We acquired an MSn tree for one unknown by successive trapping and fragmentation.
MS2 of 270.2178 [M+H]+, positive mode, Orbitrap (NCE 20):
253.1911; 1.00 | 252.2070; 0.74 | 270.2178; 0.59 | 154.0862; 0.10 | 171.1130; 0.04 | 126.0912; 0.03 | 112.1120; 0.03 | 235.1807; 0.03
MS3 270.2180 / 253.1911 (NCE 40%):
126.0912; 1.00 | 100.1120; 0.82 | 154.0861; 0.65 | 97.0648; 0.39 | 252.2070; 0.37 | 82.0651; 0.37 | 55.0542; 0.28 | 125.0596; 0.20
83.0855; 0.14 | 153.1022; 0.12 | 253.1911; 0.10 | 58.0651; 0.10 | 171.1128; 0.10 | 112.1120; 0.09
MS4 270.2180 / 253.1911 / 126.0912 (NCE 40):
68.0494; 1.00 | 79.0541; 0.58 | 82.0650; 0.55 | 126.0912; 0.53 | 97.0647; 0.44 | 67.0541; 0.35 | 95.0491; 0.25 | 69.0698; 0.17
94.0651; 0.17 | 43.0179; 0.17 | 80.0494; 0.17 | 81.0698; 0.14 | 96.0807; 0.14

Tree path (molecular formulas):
C14H28N3O2+, minus H3N gives C14H25N2O2+, minus C7H13NO gives C7H12NO+
formula: C14H27N3O2
smiles: CCC(N)(CC)CNC(=O)C12CNCC1CCOC2
